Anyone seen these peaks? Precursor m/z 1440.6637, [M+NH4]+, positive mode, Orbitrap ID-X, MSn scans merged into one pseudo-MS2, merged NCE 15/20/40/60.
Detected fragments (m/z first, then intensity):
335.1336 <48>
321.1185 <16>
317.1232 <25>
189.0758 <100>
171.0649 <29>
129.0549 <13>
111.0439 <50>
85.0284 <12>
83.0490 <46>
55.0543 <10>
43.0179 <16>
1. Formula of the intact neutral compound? C66H102O33
2. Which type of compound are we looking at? Prenol lipids / Terpene glycosides
3. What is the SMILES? CC(=O)OC1C(C)OC(OC(=O)C23CCC(C)(C)CC2C2=CCC4C5(C)CCC(OC6OC(C(=O)O)C(O)C(O)C6OC6OC(CO)C(O)C(O)C6O)C(C)(C=O)C5CCC4(C)C2(C)CC3O)C(OC2OC(C)C(OC3OCC(O)C(O)C3O)C(O)C2O)C1OC1OC(CO)C(O)C1O
4. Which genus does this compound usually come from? Gypsophila
